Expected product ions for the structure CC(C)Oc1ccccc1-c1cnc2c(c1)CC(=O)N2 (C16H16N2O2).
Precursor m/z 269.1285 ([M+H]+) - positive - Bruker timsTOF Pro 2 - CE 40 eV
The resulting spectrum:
STRONG (> 30 %): m/z 154.066; 182.061; 197.072; 199.087; 225.066; 227.082
MEDIUM (5–30 %): m/z 127.055; 171.092
